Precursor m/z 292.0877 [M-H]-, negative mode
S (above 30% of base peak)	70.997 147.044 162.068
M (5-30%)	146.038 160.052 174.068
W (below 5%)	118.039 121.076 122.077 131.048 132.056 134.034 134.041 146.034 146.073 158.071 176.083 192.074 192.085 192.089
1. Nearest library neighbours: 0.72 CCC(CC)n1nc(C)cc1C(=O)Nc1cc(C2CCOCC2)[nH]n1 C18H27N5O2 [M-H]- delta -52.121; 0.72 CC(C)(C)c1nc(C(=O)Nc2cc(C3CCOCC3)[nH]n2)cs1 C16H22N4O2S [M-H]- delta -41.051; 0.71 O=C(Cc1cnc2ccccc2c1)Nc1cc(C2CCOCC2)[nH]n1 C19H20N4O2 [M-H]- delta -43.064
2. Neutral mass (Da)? 293.0946
3. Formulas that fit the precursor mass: C10H9F2N9 (+0.3 ppm), C12H15N5O2S (+1.1 ppm), C11H20ClN3O2S (-5.1 ppm), C6H18Cl2FN7O (+5.4 ppm); 35 CHNOPSFCl formulas within 10 ppm
4. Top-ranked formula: C12H15N5O2S
5. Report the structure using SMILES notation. c1(NC(=O)c2snnc2C)cc(C2CCOCC2)[nH]n1
6. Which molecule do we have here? 4-methyl-N-[5-(oxan-4-yl)-1H-pyrazol-3-yl]-1,2,3-thiadiazole-5-carboxamide
7. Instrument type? Bruker timsTOF Pro 2
8. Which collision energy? 60 eV
9. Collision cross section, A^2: 171.2
